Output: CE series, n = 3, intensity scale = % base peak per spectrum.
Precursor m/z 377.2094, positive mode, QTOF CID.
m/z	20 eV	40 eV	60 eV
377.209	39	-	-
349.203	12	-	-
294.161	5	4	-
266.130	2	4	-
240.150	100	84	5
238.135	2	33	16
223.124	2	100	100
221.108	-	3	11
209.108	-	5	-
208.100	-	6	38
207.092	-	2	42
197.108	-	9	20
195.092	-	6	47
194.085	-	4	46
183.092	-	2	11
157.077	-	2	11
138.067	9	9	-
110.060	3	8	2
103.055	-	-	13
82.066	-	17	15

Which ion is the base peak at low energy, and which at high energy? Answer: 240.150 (C15H18N3+) and 223.124 (C15H15N2+), respectively.
Identify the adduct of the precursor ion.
[M+H]+
Major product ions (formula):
240.150 C15H18N3+; 238.135 C15H16N3+; 223.124 C15H15N2+; 221.108 C15H13N2+; 208.100 C14H12N2+; 207.092 C14H11N2+; 197.108 C13H13N2+; 195.092 C13H11N2+
Top-ranked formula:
C21H24N6O
So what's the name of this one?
1-[4-(4-phenylpyrimidin-2-yl)piperidin-1-yl]-4-(1H-1,2,3-triazol-4-yl)butan-1-one
Proposed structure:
O=C(CCCc1c[nH]nn1)N1CCC(c2nccc(-c3ccccc3)n2)CC1
